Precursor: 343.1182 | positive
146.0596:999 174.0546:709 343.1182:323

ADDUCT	[M+H]+
FORMULA	C20H14N4O2
SMILES	CCc1nc2cc(-c3noc(-c4nccc5ccccc45)n3)ccc2o1
NAME	1-[3-(2-ethyl-1,3-benzoxazol-5-yl)-1,2,4-oxadiazol-5-yl]isoquinoline
INSTRUMENT	Orbitrap ID-X
COLLISION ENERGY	20% (normalized)
